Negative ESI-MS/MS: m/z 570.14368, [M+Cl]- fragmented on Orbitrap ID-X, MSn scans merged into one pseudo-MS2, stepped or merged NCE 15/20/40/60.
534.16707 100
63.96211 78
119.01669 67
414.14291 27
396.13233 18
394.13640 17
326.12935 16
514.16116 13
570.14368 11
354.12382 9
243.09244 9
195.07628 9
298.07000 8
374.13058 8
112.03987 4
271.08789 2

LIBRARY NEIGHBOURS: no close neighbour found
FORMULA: C23H29F4N3O5S
SMILES: C(C(NC(c1ccc(F)cc1)C(F)(F)F)C(=O)NC(CC)C(=O)C(=O)NC1CC1)S(=O)(=O)CC1CC1
